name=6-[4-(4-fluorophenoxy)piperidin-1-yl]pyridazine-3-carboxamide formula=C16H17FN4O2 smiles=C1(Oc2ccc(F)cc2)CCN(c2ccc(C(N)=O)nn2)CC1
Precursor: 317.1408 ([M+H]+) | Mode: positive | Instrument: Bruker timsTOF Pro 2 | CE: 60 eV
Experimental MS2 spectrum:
[120.0561,100] (C6H6N3+)
[151.0627,96]
[163.0624,66]
[79.0297,60]
[177.0775,52] (C8H9N4O+)
[165.0775,52] (C7H9N4O+)
[134.0720,36]
[93.0453,33]
